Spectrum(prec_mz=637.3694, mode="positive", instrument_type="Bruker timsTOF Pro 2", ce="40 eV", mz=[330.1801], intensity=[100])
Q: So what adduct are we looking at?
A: [2M+Na]+
Q: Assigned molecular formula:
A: C16H25N3O3
Q: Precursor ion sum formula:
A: C32H50N6NaO6+
